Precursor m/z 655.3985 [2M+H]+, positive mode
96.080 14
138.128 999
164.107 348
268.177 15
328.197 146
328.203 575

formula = C19H25N3O2
groups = amide, benzene ring
smiles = CC(=O)Nc1cccc(CNC(=O)c2cc(C)n(C(C)C)c2C)c1
instrument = Bruker timsTOF Pro 2
collision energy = 40 eV
ccs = 259.1
